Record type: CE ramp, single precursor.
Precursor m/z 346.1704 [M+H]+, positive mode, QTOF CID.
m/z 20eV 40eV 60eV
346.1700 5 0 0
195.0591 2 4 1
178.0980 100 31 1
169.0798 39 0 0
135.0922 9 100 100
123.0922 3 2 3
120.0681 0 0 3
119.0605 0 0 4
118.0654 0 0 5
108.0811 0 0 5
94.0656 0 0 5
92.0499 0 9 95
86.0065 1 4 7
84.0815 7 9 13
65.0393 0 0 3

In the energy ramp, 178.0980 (C9H12N3O+) starts as the base peak and 135.0922 (C8H11N2+) ends as it.
Question: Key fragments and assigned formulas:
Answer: 178.0980 C9H12N3O+; 169.0798 C8H13N2S+; 135.0922 C8H11N2+; 92.0499 C6H6N+; 84.0815 C5H10N+
Question: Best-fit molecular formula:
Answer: C17H23N5OS
Question: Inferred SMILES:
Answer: CN(C)c1ncccc1CNC(=O)N1CCCCC1c1nccs1
